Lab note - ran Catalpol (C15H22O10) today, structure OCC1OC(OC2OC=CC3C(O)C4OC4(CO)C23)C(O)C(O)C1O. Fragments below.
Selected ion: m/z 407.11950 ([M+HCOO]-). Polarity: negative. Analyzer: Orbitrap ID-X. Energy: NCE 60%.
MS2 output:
m_z:44.99774; ab:100; assignment:CHO2-
m_z:85.02898; ab:23; assignment:C4H5O2-
m_z:97.02891; ab:18; assignment:C5H5O2-
